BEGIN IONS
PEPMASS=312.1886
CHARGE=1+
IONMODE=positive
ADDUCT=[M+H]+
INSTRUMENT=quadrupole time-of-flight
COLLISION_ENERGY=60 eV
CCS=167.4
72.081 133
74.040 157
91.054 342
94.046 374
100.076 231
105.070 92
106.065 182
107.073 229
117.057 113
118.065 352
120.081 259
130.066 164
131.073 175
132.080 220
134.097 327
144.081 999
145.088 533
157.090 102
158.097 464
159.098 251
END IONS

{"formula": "C16H23F2N3O", "name": "2-amino-1-(3-ethyl-1-methyl-2,3,4,5-tetrahydro-1H-1,4-benzodiazepin-4-yl)-4,4-difluorobutan-1-one", "smiles": "CCC1CN(C)c2ccccc2CN1C(=O)C(N)CC(F)F"}
